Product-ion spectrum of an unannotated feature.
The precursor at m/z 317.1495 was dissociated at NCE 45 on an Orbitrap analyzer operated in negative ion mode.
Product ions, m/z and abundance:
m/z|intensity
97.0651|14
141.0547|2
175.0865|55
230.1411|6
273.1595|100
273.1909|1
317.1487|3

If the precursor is [M-H]-, then M = 317.1495 + 1.0073 = 318.1568 Da.
17 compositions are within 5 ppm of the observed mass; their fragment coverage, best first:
C11H23N6O3P -0.5 ppm, 99%
C17H22N2O4 -3.7 ppm, 99%
C13H26F3O3P -1.2 ppm, 98%
Tied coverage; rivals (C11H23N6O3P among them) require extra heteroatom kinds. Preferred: C17H22N2O4, -3.7 ppm, RDBE 8.
MS2 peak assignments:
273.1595 C16H21N2O2-, loss of carbon dioxide (CO2)
175.0865 C10H11N2O-, loss of C7H10O3
97.0651 C6H9O-, loss of C11H12N2O3
We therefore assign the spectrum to CC(=O)N1CCc2cc(NC(=O)CC(C)(C)CC(=O)O)ccc21, a compound of formula C17H22N2O4.
Which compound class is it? Organoheterocyclic compounds > Indoles and derivatives
